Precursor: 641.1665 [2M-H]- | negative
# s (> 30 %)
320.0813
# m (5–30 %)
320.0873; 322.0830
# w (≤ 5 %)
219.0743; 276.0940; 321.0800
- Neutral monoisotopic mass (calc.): 321.0880
- MolecularFormula: C15H16ClN3O3
- Unsaturation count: 9
- Which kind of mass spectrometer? Bruker timsTOF Pro 2
- Energy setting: 20 eV
- CCS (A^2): 249.1
